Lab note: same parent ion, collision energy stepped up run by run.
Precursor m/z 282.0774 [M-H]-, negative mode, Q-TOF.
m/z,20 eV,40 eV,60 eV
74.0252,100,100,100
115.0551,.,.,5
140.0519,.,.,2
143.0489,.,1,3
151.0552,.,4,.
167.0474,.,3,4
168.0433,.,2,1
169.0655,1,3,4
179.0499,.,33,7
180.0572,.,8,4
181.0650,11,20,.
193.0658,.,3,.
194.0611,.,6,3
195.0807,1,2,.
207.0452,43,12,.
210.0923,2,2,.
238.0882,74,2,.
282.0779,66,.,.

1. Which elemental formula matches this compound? C16H13NO4
2. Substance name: 2-(2-{naphtho[2,1-b]furan-2-yl}acetamido)acetic acid
3. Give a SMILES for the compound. O=C(O)CNC(=O)Cc1cc2c(ccc3ccccc32)o1
